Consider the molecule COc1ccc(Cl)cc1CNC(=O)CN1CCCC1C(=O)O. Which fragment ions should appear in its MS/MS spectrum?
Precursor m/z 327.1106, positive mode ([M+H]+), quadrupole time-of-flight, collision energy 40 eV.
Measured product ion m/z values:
ms2 <- data.frame(mz = c(70.066, 82.066, 84.081, 89.039, 91.054, 100.076, 125.016, 127.032, 128.071, 155.027, 281.105),
  intensity = c(61, 271, 57, 23, 31, 954, 491, 91, 999, 618, 91))
Collision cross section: 180.9
